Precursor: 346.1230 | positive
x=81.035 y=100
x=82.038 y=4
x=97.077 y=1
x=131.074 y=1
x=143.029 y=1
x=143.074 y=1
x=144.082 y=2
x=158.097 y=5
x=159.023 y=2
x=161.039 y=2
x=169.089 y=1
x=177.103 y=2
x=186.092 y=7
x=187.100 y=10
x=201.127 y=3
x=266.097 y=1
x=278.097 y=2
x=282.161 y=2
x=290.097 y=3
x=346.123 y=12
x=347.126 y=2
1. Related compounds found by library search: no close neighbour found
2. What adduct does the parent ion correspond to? [M+H]+
3. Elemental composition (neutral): C17H19N3O3S
4. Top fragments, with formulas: 187.100 C12H13NO+; 186.092 C12H12NO+; 158.097 C11H12N+; 81.035 C5H5O+
5. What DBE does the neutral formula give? 10
6. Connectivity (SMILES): Cc1ccc(N(Cc2ccco2)S(=O)(=O)c2cn(C)c(C)n2)cc1
7. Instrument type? Bruker timsTOF Pro 2
8. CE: 20/40/60 eV combined
9. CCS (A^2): 176.9
